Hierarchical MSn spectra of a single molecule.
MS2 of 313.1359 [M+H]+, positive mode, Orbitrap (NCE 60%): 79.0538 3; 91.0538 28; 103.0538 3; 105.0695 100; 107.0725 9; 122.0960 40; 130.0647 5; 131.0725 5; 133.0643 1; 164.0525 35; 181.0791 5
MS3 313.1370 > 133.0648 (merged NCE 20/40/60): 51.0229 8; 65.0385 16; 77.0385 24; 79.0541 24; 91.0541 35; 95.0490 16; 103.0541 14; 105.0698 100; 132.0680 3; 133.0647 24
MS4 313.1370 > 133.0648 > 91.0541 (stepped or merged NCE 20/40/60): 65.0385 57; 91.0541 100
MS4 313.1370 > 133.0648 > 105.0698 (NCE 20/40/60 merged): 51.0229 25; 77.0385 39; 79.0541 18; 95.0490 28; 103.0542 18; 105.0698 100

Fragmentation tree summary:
C18H21N2OS+ -(C9H12N2S)-> C9H9O+ -(C2H2O)-> C7H7+
C18H21N2OS+ -(C9H12N2S)-> C9H9O+ -(CO)-> C8H9+
{"formula": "C18H20N2OS", "smiles": "SC(=NC(=O)CCc1ccccc1)Nc1cccc(C)c1C"}
